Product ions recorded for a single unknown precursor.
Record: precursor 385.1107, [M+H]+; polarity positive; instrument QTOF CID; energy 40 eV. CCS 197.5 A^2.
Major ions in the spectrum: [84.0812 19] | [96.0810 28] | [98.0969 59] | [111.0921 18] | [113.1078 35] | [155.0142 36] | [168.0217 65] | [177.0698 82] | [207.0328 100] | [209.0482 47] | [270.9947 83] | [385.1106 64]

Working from [M+H]+: M = 385.1107 - 1.0073 = 384.1034 Da.
formula_candidates=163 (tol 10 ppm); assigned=C16H21ClN4O3S; error=+3.0 ppm; rdbe=8
What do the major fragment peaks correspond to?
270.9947 C10H8ClN2O3S+, loss of C6H14N2
209.0482 C10H10ClN2O+, loss of C6H12N2O2S
113.1078 C6H13N2+, loss of C10H9ClN2O3S
111.0921 C6H11N2+, loss of C10H11ClN2O3S
98.0969 C6H12N+, loss of C10H10ClN3O3S
96.0810 C6H10N+, loss of C10H12ClN3O3S
84.0812 C5H10N+, loss of C11H12ClN3O3S; tetrahydropyridinium (piperidine type)
Substructures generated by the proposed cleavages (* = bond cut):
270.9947 *S(=O)(=O)c1cnn(-c2cc(Cl)ccc2OC)c1
209.0482 *c1cnn(-c2cc(Cl)ccc2OC)c1
113.1078 *NCC1CCCNC1
111.0921 *NCC1CCCNC1
Output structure COc1ccc(Cl)cc1-n1cc(S(=O)(=O)NCC2CCCNC2)cn1, formula C16H21ClN4O3S.
